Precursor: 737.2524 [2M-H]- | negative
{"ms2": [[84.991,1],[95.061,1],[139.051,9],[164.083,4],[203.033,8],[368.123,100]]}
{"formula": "C17H18F3N3O3", "smiles": "CCc1nc[nH]c1C(=O)N1CCOC(c2cccc(OC(F)(F)F)c2)C1", "instrument": "Bruker timsTOF Pro 2", "collision_energy": "20/40/60 eV combined", "ccs": "265.1"}
